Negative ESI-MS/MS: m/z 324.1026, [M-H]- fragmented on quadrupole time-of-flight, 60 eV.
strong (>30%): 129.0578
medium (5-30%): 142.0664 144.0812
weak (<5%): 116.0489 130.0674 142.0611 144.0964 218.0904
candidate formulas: C14H19N3O4S (+0.8 ppm), C17H16ClN5 (+1.4 ppm), C7H16F5N7S (-2.9 ppm), C9H14F3N7O3 (-3.5 ppm), C16H20ClNO4 (+5.5 ppm); 56 CHNOPSFCl formulas within 10 ppm
formula: C14H19N3O4S
rdbe: 7
smiles: c1ccc2c(c1)c(S(=O)(=O)NC(CO)C(=O)NC)c(C)n2C
